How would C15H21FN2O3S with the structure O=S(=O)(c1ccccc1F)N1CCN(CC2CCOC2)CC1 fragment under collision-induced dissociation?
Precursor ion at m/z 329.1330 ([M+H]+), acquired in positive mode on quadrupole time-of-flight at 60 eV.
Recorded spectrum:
(70.065, 27%) (83.050, 2%) (83.061, 5%) (84.068, 9%) (85.076, 3%) (97.077, 7%) (99.092, 100%) (128.109, 2%)
Collision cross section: 171.9
